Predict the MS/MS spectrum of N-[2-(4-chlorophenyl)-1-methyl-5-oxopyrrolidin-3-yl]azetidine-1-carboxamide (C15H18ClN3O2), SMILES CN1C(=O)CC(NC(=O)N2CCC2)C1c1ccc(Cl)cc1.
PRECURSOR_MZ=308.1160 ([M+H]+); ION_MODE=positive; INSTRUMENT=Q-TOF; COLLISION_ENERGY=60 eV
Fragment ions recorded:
84.0449 (0.09)
103.0537 (0.08)
111.0005 (0.11)
115.0550 (0.89)
116.0626 (1.00)
125.0161 (0.32)
130.0661 (0.22)
131.0740 (0.18)
137.0159 (0.08)
138.9955 (0.15)
144.0814 (0.52)
149.0162 (0.31)
151.0315 (0.14)
158.0603 (0.08)
164.0270 (0.08)
172.0762 (0.10)
173.0845 (0.46)
180.0582 (0.10)
208.0532 (0.09)
CCS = 175.0
